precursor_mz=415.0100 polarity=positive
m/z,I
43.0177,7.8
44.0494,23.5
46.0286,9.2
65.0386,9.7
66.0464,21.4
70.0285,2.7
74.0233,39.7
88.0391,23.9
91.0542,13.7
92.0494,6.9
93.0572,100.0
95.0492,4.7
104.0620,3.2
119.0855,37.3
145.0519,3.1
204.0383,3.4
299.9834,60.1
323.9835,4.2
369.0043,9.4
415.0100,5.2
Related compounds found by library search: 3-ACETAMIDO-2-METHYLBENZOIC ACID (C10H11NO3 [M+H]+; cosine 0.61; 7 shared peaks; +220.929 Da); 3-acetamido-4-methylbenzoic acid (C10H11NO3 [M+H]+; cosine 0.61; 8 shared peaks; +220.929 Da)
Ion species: [M+H]+
Formula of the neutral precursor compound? C16H13BrF2N2O4
Annotated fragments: 299.9834 C12H9BrF2NO+, 93.0572 C6H7N+, 88.0391 C3H6NO2+, 74.0233 C2H4NO2+, 44.0494 C2H6N+
Substructures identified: carboxylic acid; amide; primary amine; benzene ring; aryl fluoride; aryl bromide
What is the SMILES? NC(CC(=O)Nc1ccc(Oc2cc(F)c(F)cc2Br)cc1)C(=O)O
Which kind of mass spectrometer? Orbitrap ID-X, MSn scans merged into one pseudo-MS2
Collision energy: stepped or merged NCE 20/30/40/60
